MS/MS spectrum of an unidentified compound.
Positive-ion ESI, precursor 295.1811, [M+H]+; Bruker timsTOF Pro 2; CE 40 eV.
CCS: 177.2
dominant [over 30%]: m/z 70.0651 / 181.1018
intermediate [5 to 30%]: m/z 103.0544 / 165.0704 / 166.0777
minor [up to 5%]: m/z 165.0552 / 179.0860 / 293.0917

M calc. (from [M+H]+): 295.1811 - 1.0073 = 294.1738 Da
Mass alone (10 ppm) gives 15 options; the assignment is C19H22N2O, error +2.1 ppm, RDBE 10.
Consistent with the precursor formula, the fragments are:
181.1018 C14H13+, loss of C5H10N2O
179.0860 C14H11+, loss of C5H12N2O
166.0777 C13H10+, loss of C6H13N2O
165.0704 C13H9+, loss of C6H14N2O
103.0544 C8H7+, loss of C11H16N2O
70.0651 C4H8N+, loss of C15H15NO; pyrrolinium (proline/pyrrolidine immonium)
Here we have N-(2,2-diphenylethyl)pyrrolidine-2-carboxamide, C19H22N2O, whose SMILES is O=C(NCC(c1ccccc1)c1ccccc1)C1CCCN1.
